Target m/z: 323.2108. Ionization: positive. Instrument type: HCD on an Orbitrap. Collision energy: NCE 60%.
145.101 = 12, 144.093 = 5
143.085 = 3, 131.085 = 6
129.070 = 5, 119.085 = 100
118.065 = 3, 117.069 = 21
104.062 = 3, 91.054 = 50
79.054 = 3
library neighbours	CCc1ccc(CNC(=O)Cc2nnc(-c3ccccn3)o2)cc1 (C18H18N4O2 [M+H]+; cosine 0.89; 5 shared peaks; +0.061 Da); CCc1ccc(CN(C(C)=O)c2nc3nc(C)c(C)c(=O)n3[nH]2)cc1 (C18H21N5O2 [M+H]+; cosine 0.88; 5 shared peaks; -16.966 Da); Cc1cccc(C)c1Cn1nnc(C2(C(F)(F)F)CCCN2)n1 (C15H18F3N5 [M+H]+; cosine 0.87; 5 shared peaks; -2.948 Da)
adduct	[M+H]+
candidate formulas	C14H23FN8 (+1.7 ppm), C11H24F2N8O (-1.8 ppm), C21H26N2O (-3.1 ppm); 8 CHNOPSFCl formulas within 5 ppm
formula	C21H26N2O
diagnostic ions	91.054 = benzyl/tropylium
groups	amide, benzene ring
smiles	c1cc(CC(C)(C)C=NNC(=O)Cc2ccccc2)ccc1CC
